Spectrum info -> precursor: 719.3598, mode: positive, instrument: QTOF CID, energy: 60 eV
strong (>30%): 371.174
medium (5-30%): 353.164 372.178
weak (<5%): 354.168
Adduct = [2M+Na]+
Formula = C19H25FN2O3
Fragments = 371.174 C19H25FN2NaO3+; 353.164 C19H23FN2NaO2+
